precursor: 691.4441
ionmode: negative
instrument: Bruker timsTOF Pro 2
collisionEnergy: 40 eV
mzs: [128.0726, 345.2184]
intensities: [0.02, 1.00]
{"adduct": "[2M-H]-", "formula": "C20H30N2O3", "precursor_ion": "C40H59N4O6-", "fragments": "345.2184 C20H29N2O3-", "rdbe": "7", "smiles": "C1CC(C(=O)O)CCN1C(=O)CN(C)Cc1ccc(C(C)(C)C)cc1"}
